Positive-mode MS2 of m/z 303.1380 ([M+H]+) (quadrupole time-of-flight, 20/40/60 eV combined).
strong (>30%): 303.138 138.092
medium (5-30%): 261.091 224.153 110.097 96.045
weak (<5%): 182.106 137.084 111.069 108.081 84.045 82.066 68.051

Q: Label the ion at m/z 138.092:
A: C8H12NO+
Q: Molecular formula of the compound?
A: C13H22N2O4S
Q: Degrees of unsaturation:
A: 4
Q: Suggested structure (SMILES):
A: CC1CC1N1CC(NC(=O)C(C)(C)S(C)(=O)=O)CC1=O
